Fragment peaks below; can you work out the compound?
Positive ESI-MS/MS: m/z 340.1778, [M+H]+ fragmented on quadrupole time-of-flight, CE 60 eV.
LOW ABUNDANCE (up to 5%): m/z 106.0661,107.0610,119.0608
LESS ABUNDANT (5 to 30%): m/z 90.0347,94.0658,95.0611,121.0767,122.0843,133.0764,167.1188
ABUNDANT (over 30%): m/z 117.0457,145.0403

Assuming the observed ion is [M+H]+, M is 340.1778 - 1.0073 = 339.1705 Da.
Accurate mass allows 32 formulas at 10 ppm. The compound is C18H21N5O2 (+2.9 ppm, 11 rings plus double bonds).
Fragments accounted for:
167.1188 C9H15N2O+, loss of C9H7N3O
145.0403 C8H5N2O+, loss of C10H17N3O
122.0843 C7H10N2+, loss of C11H12N3O2
121.0767 C7H9N2+, loss of C11H13N3O2
117.0457 C7H5N2+, loss of C11H17N3O2
95.0611 C5H7N2+, loss of C13H15N3O2
90.0347 C6H4N+, loss of C12H18N4O2
Observed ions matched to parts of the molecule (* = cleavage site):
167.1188 *C1CCCOC1c1ccnn1C
145.0403 *C(=O)c1cc2cccnc2[nH]1
117.0457 *c1cc2cccnc2[nH]1
95.0611 *C(*)c1ccnn1C
Spectrum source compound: Cn1nccc1C1OCCCC1CNC(=O)c1cc2cccnc2[nH]1, C18H21N5O2.
